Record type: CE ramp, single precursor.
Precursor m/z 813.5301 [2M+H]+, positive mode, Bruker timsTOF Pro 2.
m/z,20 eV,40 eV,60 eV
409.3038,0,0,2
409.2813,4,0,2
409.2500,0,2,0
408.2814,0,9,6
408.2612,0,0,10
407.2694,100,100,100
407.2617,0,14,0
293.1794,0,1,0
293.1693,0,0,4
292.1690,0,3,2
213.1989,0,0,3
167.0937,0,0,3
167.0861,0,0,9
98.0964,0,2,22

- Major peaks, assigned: 407.2694 C26H35N2O2+; 98.0964 C6H12N+
- Deduce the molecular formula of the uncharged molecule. C26H34N2O2
- Structure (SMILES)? CC1CN(CC2CCN(C(=O)C(c3ccccc3)c3ccccc3)CC2)CC(C)O1
